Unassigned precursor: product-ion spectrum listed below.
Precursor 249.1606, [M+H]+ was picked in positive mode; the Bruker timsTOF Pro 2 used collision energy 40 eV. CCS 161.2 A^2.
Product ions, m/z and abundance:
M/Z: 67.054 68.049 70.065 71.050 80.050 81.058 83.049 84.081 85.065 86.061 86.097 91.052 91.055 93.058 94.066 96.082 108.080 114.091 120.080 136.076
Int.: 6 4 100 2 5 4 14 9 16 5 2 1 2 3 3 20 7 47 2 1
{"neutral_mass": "248.1525", "precursor_ion": "C14H21N2O2+", "fragments": "114.091 C6H12NO+, 108.080 C7H10N+, 96.082 C6H10N+, 85.065 C5H9O+, 84.081 C5H10N+, 83.049 C5H7O+, 70.065 C4H8N+, 67.054 C5H7+", "formula": "C14H20N2O2", "rdbe": "6", "groups": "amide; secondary amine; benzene ring", "smiles": "Cc1ccccc1NC(=O)CNCC1CCCO1"}
